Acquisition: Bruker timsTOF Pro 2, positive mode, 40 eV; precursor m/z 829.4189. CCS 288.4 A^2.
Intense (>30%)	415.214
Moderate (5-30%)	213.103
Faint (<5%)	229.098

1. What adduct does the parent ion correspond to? [2M+H]+
2. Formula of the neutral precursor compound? C25H26N4O2
3. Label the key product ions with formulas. 415.214 C25H27N4O2+; 229.098 C13H13N2O2+; 213.103 C13H13N2O+
4. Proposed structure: Cc1nn(Cc2ccccc2)c(C)c1C(=O)N1CCC(c2nc3ccccc3o2)CC1
5. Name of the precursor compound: 2-[1-(1-benzyl-3,5-dimethyl-1H-pyrazole-4-carbonyl)piperidin-4-yl]-1,3-benzoxazole
